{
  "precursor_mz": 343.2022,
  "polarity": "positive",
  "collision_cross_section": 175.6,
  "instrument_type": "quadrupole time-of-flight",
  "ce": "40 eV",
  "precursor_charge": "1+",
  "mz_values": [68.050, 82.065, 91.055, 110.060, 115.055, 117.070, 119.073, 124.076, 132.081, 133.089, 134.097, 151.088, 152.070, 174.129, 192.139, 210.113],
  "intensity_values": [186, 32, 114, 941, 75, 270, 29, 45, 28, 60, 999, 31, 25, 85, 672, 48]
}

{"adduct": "[M+H]+", "neutral_mass": "342.1943", "precursor_ion": "C20H27N2O3+", "diagnostic_ions": "91.055 = benzyl/tropylium", "formula": "C20H26N2O3", "groups": "amide, benzene ring, morpholine", "smiles": "Cc1noc(C)c1CCC(=O)N1C(C)COC(c2ccccc2)C1C"}
